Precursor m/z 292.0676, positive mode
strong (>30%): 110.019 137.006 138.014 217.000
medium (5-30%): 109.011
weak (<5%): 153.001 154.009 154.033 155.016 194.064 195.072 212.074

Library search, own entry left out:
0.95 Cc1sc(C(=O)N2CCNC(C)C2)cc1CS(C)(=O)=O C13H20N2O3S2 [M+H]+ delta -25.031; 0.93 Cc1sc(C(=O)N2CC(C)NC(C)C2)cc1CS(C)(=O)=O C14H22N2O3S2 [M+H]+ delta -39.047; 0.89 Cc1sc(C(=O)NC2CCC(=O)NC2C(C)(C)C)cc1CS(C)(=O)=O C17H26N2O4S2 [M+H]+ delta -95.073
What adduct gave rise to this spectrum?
[M+H]+
Assigned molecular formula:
C11H17NO4S2
Fragment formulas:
217.000 C8H9O3S2+, 138.014 C7H6OS+, 137.006 C7H5OS+, 110.019 C6H6S+, 109.011 C6H5S+
Structure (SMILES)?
Cc1sc(C(=O)NCC(C)O)cc1CS(C)(=O)=O
Instrument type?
Bruker timsTOF Pro 2
Energy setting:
40 eV
CCS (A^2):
167.7
